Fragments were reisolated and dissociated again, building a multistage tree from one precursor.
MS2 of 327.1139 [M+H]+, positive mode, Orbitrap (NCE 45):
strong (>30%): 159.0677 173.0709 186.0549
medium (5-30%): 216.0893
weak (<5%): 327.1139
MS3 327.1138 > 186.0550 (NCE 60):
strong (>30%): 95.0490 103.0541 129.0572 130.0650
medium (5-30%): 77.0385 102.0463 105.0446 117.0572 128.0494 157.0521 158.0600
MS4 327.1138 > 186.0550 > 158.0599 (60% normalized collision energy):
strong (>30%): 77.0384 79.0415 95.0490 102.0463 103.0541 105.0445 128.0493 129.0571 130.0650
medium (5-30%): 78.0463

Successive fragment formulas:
C18H16FN2O3+ -(C7H8FNO)-> C11H8NO2+ -(CO)-> C10H8NO+
1. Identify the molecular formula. C18H15FN2O3
2. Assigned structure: O=C(COc1ccc(F)cc1)NCc1ccnc(-c2ccco2)c1
